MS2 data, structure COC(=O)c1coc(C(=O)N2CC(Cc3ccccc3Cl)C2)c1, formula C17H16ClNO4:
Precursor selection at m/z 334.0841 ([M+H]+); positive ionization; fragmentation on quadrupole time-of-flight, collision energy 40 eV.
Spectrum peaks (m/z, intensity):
85.0290 8
92.9976 10
120.9925 16
125.0157 39
129.0704 12
130.0782 20
153.0187 100
165.0467 4
